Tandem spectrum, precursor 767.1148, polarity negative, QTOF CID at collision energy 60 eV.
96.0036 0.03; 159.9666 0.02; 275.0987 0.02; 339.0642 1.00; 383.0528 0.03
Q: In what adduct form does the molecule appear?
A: [2M-H]-
Q: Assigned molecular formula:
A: C16H17FN2O4S2
Q: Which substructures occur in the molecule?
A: carboxylic acid; aniline nitrogen; sulfonamide; benzene ring; pyrrolidine; thiophene; aryl fluoride
Q: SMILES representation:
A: Cc1sc(C(=O)O)cc1S(=O)(=O)Nc1cc(F)cc(N2CCCC2)c1
